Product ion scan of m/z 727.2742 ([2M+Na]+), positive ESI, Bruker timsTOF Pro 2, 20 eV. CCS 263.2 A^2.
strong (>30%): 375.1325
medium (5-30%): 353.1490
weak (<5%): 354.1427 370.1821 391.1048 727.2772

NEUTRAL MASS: 352.1423
FORMULA: C20H20N2O4
PRECURSOR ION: C40H40N4NaO8+
